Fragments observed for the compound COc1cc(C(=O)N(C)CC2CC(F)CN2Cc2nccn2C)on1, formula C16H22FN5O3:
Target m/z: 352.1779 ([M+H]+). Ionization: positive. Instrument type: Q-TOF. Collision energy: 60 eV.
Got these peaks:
STRONG (30-100%): 95.061 | MEDIUM (5-30%): 94.066 114.072 [C6H9FN+] 126.020 [C5H4NO3+] 139.051
Ion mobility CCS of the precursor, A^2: 177.2
